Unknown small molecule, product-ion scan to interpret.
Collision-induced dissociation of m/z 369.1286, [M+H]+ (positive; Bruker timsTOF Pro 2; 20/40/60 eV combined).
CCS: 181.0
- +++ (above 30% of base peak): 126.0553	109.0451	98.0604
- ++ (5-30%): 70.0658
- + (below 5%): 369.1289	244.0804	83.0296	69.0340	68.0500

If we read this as [M+H]+, the neutral should be 369.1286 - 1.0073 = 368.1213 Da.
Of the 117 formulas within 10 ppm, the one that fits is C17H21FN2O4S (+1.9 ppm, RDBE 8).
So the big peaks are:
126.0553 C6H8NO2+, loss of C11H14FNO2S
109.0451 C7H6F+, loss of C10H16N2O4S; fluorobenzyl
98.0604 C5H8NO+, loss of C12H14FNO3S
70.0658 C4H8N+, loss of C13H14FNO4S; pyrrolinium (proline/pyrrolidine immonium)
Candidate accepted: O=C1CCCN1CC(=O)N(Cc1ccccc1F)C1CCS(=O)(=O)C1, C17H21FN2O4S.
